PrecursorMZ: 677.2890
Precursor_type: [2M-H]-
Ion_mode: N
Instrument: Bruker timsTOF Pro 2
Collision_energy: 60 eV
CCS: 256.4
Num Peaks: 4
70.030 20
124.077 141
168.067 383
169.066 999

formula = C20H21NO4
fragments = 169.066 C12H9O-, 168.067 C8H10NO3-, 124.077 C7H10NO-
rdbe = 11
smiles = O=C(O)C1CCN(C(=O)CCOc2ccccc2-c2ccccc2)C1
